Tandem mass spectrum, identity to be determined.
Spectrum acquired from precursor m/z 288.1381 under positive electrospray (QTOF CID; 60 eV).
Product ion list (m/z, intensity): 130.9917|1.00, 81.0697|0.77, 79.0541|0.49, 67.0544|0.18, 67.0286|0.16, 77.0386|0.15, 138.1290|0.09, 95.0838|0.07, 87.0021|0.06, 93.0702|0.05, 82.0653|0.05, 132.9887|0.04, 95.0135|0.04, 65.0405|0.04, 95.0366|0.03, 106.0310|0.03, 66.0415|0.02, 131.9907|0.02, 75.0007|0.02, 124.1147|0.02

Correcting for [M+H]+, the parent compound comes out at 288.1381 - 1.0073 = 287.1308 Da.
Taking C12H21N3O3S from the 27 candidates at 10 ppm (+1.6 ppm error, RDBE 4).
Going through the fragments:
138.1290 C9H16N+, loss of C3H6N2O3S
130.9917 C3H3N2O2S+, loss of C9H19NO
95.0838 C7H11+, loss of C5H11N3O3S
81.0697 C6H9+, loss of C6H13N3O3S
79.0541 C6H7+, loss of C6H15N3O3S
67.0544 C5H7+, loss of C7H15N3O3S
67.0286 C3H3N2+, loss of C9H19NO3S
Identified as N-{[1-(2-hydroxyethyl)cyclohexyl]methyl}-1H-imidazole-4-sulfonamide (C12H21N3O3S); SMILES: c1(S(=O)(=O)NCC2(CCO)CCCCC2)c[nH]cn1
